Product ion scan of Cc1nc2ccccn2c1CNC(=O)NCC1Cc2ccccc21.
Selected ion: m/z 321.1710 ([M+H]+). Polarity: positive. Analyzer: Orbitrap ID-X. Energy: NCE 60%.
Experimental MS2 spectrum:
m/z & norm. int. & Annotation \\
131.0603 & 6 & C8H7N2+ \\
132.0680 & 16 & C8H8N2+ \\
133.0758 & 19 & C8H9N2+ \\
145.0759 & 72 & C9H9N2+ \\
146.0837 & 89 & C9H10N2+ \\
188.0820 & 100 & C10H10N3O+ \\
